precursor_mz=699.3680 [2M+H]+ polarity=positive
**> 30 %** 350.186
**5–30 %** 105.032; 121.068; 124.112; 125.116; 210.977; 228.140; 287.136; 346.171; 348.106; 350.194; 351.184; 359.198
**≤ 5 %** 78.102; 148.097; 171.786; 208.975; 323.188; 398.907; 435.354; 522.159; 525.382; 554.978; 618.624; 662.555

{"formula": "C21H23N3O2", "fragments": "350.186 C21H24N3O2+, 228.140 C15H18NO+, 105.032 C7H5O+", "name": "N-{1-benzoyl-octahydro-1H-cyclopenta[b]pyridin-4a-yl}pyridine-3-carboxamide", "smiles": "c1ccc(C(=O)N2CCCC3(NC(=O)c4cccnc4)CCCC23)cc1", "instrument": "Bruker timsTOF Pro 2", "collision_energy": "stepped 20/40/60 eV", "ccs": "244.6"}
